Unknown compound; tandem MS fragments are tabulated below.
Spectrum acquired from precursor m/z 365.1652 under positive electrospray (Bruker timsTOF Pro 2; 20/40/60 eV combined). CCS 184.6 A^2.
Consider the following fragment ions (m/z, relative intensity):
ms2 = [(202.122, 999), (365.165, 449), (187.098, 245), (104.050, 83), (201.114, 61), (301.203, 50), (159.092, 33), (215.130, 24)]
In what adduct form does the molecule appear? [M+H]+
Elemental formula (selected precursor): C17H25N4O3S+
Fragment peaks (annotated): 201.114 C11H13N4+, 187.098 C10H11N4+
What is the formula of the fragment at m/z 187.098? C10H11N4+
Which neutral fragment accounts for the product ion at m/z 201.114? C6H12O3S
Molecular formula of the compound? C17H24N4O3S
Functional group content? aniline nitrogen; sulfonamide; benzene ring
Tentative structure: CC(C)c1n[nH]c(-c2ccccc2NS(=O)(=O)CC2CCCCO2)n1
